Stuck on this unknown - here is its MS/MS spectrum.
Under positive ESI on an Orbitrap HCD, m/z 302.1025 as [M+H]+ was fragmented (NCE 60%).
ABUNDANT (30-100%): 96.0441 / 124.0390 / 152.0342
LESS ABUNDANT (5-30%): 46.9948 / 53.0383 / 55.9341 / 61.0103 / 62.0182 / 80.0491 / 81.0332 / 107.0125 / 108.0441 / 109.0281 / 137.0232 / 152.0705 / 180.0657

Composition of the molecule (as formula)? C16H15NO5. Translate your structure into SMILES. O(CC)C(=O)c1ccc(Oc2ccc3c(c2)OCO3)c(N)c1.
